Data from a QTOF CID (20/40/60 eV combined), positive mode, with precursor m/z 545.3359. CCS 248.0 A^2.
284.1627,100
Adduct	[2M+Na]+
Formula	C16H23NO2
Precursor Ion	C32H46N2NaO4+
Fragments	284.1627 C16H23NNaO2+
